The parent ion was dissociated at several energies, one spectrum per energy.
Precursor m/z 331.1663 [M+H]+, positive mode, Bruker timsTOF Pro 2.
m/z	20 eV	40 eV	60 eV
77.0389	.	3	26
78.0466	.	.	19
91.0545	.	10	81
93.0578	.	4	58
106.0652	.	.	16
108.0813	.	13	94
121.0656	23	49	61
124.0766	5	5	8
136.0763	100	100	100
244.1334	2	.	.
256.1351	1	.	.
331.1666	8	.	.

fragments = 136.0763 C8H10NO+; 121.0656 C8H9O+; 108.0813 C7H10N+; 106.0652 C7H8N+; 93.0578 C6H7N+; 91.0545 C7H7+; 78.0466 C6H6+; 77.0389 C6H5+
formula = C18H22N2O4
smiles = COc1cccc(COCC(=O)NCc2c(C)cc(C)[nH]c2=O)c1
name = N-[(4,6-dimethyl-2-oxo-1,2-dihydropyridin-3-yl)methyl]-2-[(3-methoxyphenyl)methoxy]acetamide
